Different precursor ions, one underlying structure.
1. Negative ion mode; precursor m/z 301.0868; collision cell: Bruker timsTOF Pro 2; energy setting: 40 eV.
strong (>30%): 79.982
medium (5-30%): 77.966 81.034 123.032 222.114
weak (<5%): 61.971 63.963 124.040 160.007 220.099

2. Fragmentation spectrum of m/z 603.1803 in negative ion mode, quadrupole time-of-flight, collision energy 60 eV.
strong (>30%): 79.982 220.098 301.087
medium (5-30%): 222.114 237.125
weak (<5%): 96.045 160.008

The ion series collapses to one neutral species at 302.0941 from 301.0868 as [M-H]-; 302.0938 from 603.1803 as [2M-H]-.
Composition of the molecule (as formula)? C12H18N2O5S
Assign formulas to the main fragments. from the [2M-H]- precursor, 222.114 C12H16NO3-, 220.098 C12H14NO3-, 160.008 C5H6NO3S-, 79.982 H2NO2S-
Report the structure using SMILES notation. CC1(NC(=O)c2cc(S(N)(=O)=O)oc2C)CCCOC1
